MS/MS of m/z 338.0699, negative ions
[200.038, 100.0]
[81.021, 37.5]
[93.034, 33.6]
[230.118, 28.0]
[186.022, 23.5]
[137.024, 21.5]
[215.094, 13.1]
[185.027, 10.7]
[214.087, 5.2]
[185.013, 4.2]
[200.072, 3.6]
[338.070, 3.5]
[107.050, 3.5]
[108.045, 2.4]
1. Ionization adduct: [M-H]-
2. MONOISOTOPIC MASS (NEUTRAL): 339.0777
3. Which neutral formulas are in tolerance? C9H16ClFN7O2P (-1.1 ppm), C15H17NO6S (-1.4 ppm), C13H11F2N5O4 (-2.2 ppm); 39 CHNOPSFCl formulas within 5 ppm
4. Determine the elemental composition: C15H17NO6S
5. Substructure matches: carboxylic acid; methoxy; sulfonamide; benzene ring; furan
6. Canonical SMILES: COc1ccc(S(=O)(=O)NCc2cc(C(=O)O)c(C)o2)cc1C
7. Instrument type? Orbitrap ID-X
8. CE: 30% (normalized)
